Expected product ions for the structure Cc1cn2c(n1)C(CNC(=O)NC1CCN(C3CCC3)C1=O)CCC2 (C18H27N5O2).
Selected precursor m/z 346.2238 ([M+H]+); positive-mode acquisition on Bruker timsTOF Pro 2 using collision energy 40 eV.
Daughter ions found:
135.0919 : 3% C8H11N2+
136.1000 : 16% C8H12N2+
149.1078 : 6% C9H13N2+
166.1346 : 9% C9H16N3+
192.1139 : 100% C10H14N3O+
CCS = 186.4
